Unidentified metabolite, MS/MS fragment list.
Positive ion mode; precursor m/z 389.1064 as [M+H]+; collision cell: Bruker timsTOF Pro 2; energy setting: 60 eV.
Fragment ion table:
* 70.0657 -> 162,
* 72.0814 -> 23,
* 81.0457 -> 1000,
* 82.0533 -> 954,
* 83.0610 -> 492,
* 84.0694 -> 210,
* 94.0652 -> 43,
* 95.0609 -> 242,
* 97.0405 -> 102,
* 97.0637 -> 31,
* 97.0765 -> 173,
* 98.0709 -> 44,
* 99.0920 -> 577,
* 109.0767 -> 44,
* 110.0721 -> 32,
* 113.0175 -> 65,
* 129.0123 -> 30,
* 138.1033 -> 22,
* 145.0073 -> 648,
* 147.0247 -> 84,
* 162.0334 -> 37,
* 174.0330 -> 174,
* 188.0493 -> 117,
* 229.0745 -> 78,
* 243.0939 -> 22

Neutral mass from [M+H]+: 389.1064 - 1.0073 = 388.0991 Da.
Of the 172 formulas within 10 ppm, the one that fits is C13H20N6O4S2 (+1.0 ppm, RDBE 7).
Identify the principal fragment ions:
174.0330 C5H8N3O2S+, loss of C8H13N3O2S
145.0073 C4H5N2O2S+, loss of C9H16N4O2S
99.0920 C5H11N2+, loss of C8H10N4O4S2
97.0765 C5H9N2+, loss of C8H12N4O4S2
95.0609 C5H7N2+, loss of C8H14N4O4S2
83.0610 C4H7N2+, loss of C9H14N4O4S2
82.0533 C4H6N2+, loss of C9H15N4O4S2
81.0457 C4H5N2+, loss of C9H16N4O4S2
70.0657 C4H8N+, loss of C9H13N5O4S2
Candidate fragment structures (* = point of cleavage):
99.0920 *N1CCN(*)C(C)C1
97.0765 *N1CCN(*)C(C)C1
95.0609 *N1CCN(*)C(C)C1
Record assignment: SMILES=CC1CN(S(=O)(=O)c2cn(C)cn2)CCN1S(=O)(=O)c1cn(C)cn1; formula=C13H20N6O4S2
